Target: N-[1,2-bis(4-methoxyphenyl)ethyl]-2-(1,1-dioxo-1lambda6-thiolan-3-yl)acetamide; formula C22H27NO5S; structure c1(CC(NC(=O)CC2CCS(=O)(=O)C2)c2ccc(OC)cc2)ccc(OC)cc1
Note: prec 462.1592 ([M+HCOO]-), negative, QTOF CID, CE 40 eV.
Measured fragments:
63.9617,14 <O2S->
64.9696,15 <HO2S->
106.0405,12 <C7H6O->
216.1026,33 <C13H14NO2->
280.0654,100 <C13H14NO4S->
350.1749,6 <C22H24NO3->
352.1914,29 <C22H26NO3->
416.1552,12 <C22H26NO5S->
